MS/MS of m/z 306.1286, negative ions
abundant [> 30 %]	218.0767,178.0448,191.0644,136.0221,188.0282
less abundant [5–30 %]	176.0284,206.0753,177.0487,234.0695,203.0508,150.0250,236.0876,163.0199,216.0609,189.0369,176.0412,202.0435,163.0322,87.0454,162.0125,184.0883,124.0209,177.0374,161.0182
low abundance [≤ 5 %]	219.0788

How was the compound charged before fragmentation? [M-H]-
Formula: C15H21N3O2S
Top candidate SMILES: CCc1cc2c(NC(C)COC3CCOC3)ncnc2s1
State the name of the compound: 6-ethyl-N-[1-(oxolan-3-yloxy)propan-2-yl]thieno[2,3-d]pyrimidin-4-amine
Instrument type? Bruker timsTOF Pro 2
Energy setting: 40 eV
CCS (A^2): 177.8
